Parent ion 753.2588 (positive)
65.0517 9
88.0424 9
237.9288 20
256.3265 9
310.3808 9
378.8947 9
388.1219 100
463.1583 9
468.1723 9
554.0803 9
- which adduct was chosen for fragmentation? [2M+Na]+
- Formula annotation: C18H18F3N3O2
- Structure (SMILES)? O=C(Nc1ccccc1N1CCCC1)c1ccnc(OCC(F)(F)F)c1
- MS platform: Bruker timsTOF Pro 2
- Which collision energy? 60 eV
- Collision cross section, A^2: 267.5
